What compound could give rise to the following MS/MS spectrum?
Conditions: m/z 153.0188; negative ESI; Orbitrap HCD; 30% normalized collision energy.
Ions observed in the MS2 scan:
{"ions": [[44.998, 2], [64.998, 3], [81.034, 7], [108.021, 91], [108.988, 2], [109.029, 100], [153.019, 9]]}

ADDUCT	[M-H]-
NEUTRAL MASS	154.0266
PRECURSOR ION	C7H5O4-
FRAGMENTS	109.029 C6H5O2-; 108.021 C6H4O2-; 81.034 C5H5O-
NEUTRAL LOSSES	CO2 (carbon dioxide) to 109.029
FORMULA	C7H6O4
RDBE	5
CLASS	Benzenoids > Benzene and substituted derivatives > Benzoic acids and derivatives
NP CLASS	Shikimates and Phenylpropanoids; Phenolic acids (C6-C1); Simple phenolic acids
GROUPS	carboxylic acid, phenol, benzene ring
SMILES	C(=O)(O)c1cc(O)ccc1O
NAME	2,5-DIHYDROXYBENZOIC ACID
REPORTED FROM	Salvia officinalis, Vitis vinifera, Scrophularia frutescens, Salvia rosmarinus and 18 more
